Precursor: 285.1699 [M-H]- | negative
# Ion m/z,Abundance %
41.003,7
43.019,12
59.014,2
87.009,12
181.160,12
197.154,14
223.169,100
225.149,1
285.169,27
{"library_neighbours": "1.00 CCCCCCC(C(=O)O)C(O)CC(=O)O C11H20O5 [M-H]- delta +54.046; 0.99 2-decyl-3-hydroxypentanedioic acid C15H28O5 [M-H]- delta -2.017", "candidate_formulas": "C16H27FOS (+1.8 ppm), C9H19FN10 (-2.2 ppm), C8H23FN6O4 (+2.4 ppm), C15H26O5 (-3.0 ppm), C11H22F4N4 (-3.1 ppm)", "formula": "C15H26O5", "fragments": "223.169 C14H23O2-; 197.154 C12H21O2-; 181.160 C12H21O-; 87.009 C3H3O3-; 43.019 C2H3O-; 41.003 C2HO-", "groups": "carboxylic acid; alcohol", "smiles": "C(C=CCCCCC)CCC(C(=O)O)C(O)CC(=O)O", "instrument": "Orbitrap ID-X", "collision_energy": "merged NCE 20/30/60"}
